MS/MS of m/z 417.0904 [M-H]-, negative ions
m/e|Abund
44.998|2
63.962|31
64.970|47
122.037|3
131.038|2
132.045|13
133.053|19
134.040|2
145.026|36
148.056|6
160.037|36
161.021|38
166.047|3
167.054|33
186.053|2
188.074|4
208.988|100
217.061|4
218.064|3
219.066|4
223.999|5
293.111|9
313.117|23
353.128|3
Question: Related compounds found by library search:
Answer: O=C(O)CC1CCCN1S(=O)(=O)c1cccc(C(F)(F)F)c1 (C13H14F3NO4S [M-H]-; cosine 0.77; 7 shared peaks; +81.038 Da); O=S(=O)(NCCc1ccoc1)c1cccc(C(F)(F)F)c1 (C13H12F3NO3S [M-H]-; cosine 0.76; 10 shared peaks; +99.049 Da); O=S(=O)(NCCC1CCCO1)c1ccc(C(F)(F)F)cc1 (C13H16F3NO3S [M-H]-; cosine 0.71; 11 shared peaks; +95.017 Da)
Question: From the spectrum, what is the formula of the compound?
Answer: C18H21F3N2O2S2
Question: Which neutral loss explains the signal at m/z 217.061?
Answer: C9H9FO2S
Question: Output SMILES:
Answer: c1csc(C2CCN(CCNS(=O)(=O)c3ccc(C(F)(F)F)cc3)CC2)c1
Question: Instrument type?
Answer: Orbitrap ID-X
Question: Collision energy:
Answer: NCE 60%
